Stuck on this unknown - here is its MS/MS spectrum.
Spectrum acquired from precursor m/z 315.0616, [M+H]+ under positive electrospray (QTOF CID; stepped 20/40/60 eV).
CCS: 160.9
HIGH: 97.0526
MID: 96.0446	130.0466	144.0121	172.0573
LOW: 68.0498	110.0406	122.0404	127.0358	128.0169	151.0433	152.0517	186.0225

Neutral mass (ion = [M+H]+): 315.0616 - 1.0073 = 314.0543 Da.
Mass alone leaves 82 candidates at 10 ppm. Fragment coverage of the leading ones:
C13H10ClF3N4 -0.9 ppm, 100%
C11H6F4N6O +1.3 ppm, 100%
C10H13F3N2O4S -1.6 ppm, 100%
C13H12F2N2O3S +2.1 ppm, 100%
C8H7F5N6O2 -2.4 ppm, 100%
C13H12F2N2O3S or C13H10ClF3N4? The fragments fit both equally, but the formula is C13H12F2N2O3S (+2.1 ppm, RDBE 8).
The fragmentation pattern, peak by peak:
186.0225 C7H8NO3S+, loss of C6H5F2N
172.0573 C8H8F2NO+, loss of C5H5NO2S
130.0466 C6H6F2N+, loss of C7H7NO3S
97.0526 C5H7NO+, loss of C8H6F2NO2S
96.0446 C5H6NO+, loss of C8H7F2NO2S
Which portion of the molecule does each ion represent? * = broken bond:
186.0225 *C(=O)CS(=O)Cc1cc(C)no1
172.0573 *CC(=O)Nc1ccc(F)cc1F
130.0466 *Nc1ccc(F)cc1F
97.0526 *Cc1cc(C)no1
The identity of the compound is Cc1cc(CS(=O)CC(=O)Nc2ccc(F)cc2F)on1, formula C13H12F2N2O3S.
